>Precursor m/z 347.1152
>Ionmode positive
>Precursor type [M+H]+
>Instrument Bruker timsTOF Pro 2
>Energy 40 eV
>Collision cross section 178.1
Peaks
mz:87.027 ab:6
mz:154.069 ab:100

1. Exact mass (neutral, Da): 346.1075
2. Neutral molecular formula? C14H17F3N4OS
3. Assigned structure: Cc1nc(C(C)(C)NC(=O)c2ccn(CC(F)(F)F)n2)sc1C
